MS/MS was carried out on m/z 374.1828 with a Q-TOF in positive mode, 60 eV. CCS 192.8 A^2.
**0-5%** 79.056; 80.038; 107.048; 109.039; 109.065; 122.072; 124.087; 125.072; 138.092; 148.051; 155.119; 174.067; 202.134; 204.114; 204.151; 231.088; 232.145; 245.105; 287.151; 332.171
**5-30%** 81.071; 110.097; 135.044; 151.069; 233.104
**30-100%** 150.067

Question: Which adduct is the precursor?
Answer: [M+H]+
Question: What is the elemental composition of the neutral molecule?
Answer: C18H23N5O4
Question: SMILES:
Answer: CC(=O)N(C)c1ccc(NC(=O)N2CC(=O)NC(=O)C23CCCCC3)cn1
